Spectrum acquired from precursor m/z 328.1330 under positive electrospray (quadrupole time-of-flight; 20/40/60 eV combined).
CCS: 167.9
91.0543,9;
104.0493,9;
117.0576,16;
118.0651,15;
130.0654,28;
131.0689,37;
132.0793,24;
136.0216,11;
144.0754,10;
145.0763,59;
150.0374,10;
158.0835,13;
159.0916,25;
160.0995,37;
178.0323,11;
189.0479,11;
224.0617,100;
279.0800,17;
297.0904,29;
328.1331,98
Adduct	[M+H]+
Formula	C14H21N3O4S
Fragments	297.0904 C13H17N2O4S+, 224.0617 C10H12N2O2S+, 160.0995 C10H12N2+, 159.0916 C10H11N2+, 130.0654 C9H8N+
Neutral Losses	CH5N (methylamine) to 297.0904
Smiles	CNS(=O)(=O)c1ccccc1N1CCN(C(C)C(=O)O)CC1
